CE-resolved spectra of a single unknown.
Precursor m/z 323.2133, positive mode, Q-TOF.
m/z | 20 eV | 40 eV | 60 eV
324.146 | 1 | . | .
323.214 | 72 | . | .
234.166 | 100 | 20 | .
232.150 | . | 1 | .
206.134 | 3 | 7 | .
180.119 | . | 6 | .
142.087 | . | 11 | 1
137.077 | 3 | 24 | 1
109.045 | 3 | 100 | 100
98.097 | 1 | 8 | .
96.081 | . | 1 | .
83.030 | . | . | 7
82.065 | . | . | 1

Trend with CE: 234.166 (C15H21FN+) dominant early, 109.045 (C7H6F+) dominant late.
Adduct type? [M+H]+. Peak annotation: 234.166 C15H21FN+; 142.087 C7H12NO2+; 137.077 C9H10F+; 109.045 C7H6F+. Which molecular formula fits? C18H27FN2O2. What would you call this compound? 2-({1-[2-(4-fluorophenyl)propyl]azepan-4-yl}(methyl)amino)acetic acid. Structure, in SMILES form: CC(CN1CCCC(N(C)CC(=O)O)CC1)c1ccc(F)cc1.
